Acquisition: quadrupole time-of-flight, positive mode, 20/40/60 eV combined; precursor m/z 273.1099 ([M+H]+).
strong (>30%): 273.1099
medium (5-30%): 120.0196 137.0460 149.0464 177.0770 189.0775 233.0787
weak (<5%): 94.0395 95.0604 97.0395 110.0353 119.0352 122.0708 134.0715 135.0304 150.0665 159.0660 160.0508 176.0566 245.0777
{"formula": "C12H12N6O2", "smiles": "Cc1nc(Cn2cnc3c(cnn3C3CC3)c2=O)no1", "name": "1-cyclopropyl-5-[(5-methyl-1,2,4-oxadiazol-3-yl)methyl]-1H,4H,5H-pyrazolo[3,4-d]pyrimidin-4-one"}
